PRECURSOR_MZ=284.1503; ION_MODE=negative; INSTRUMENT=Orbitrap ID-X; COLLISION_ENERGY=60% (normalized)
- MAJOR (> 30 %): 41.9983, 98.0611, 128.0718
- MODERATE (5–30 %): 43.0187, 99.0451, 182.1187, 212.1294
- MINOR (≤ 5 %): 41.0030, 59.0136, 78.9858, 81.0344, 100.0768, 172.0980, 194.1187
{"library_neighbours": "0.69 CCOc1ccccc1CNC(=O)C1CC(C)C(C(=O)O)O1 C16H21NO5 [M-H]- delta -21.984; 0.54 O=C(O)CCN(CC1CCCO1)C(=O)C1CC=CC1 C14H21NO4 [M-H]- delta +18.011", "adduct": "[M-H]-", "candidate_formulas": "C14H23NO5 (-0.2 ppm), C15H27NS2 (-3.2 ppm), C11H24FNO6 (-4.2 ppm); 9 CHNOPSFCl formulas within 5 ppm", "formula": "C14H23NO5", "fragments": "128.0718 C6H10NO2-, 98.0611 C5H8NO-, 41.9983 CNO-", "diagnostic_ions": "59.0136 = acetate or sugar cross-ring ion; 41.9983 = cyanate", "groups": "carboxylic acid, amide", "smiles": "O=C(O)CCN(CC1CCCO1)C(=O)C1CCCOC1", "name": "3-[1-(oxan-3-yl)-N-[(oxolan-2-yl)methyl]formamido]propanoic acid"}
